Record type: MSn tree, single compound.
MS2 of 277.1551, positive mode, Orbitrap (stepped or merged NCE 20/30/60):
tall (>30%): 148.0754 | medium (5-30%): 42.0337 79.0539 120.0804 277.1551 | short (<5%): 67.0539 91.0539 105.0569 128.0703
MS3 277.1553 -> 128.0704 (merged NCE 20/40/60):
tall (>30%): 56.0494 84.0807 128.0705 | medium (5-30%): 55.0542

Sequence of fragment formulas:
C15H21N2O3+ -(C9H11NO)-> C6H10NO2+
{"adduct": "[M+H]+", "formula": "C15H20N2O3", "smiles": "CN(C)c1ccc(C(=O)N2CCC(C(=O)O)CC2)cc1"}
